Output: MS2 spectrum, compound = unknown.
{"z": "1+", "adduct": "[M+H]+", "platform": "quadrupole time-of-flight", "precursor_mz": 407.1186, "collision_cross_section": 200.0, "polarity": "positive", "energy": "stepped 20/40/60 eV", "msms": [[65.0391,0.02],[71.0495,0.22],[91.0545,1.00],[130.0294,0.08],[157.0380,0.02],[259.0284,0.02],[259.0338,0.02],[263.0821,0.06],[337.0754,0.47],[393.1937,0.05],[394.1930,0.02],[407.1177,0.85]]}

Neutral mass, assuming [M+H]+: 407.1186 - 1.0073 = 406.1113 Da.
Formula: C21H18N4O3S, +3.4 ppm, RDBE 15 (one of 202 candidates at 10 ppm).
Fragment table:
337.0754 C17H13N4O2S+, loss of C4H6O
130.0294 C8H4NO+, loss of C13H15N3O2S
91.0545 C7H7+, loss of C14H12N4O3S; benzyl/tropylium
71.0495 C4H7O+, loss of C17H12N4O2S
ID: c12ccccc1c(=O)n(Cc1ccccc1)nc2-c1nnc(SC2CCOC2)o1  FORMULA: C21H18N4O3S
